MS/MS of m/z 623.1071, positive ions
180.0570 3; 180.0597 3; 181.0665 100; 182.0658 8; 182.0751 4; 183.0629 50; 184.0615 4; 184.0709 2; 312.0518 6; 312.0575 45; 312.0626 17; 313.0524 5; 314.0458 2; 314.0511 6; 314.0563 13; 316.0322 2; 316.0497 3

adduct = [2M+H]+
neutral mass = 311.0495
formula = C13H14ClN3O2S
smiles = O=S(=O)(c1c[nH]cn1)N1CCCCc2cc(Cl)ccc21
instrument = Bruker timsTOF Pro 2
collision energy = 40 eV
ccs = 285.5
